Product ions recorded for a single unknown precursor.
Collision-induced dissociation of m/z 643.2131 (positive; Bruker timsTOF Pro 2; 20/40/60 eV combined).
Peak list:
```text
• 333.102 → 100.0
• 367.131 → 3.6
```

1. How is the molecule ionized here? [2M+Na]+
2. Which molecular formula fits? C18H15FN2O2
3. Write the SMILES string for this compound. c1ccccc1-c1nc(CNC(=O)Cc2ccccc2F)co1
